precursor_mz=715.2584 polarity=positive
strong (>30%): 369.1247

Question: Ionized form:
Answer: [2M+Na]+
Question: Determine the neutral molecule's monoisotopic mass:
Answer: 346.1351
Question: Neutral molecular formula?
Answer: C18H22N2O3S
Question: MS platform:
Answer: Bruker timsTOF Pro 2
Question: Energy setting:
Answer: 40 eV
Question: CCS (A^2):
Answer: 275.9
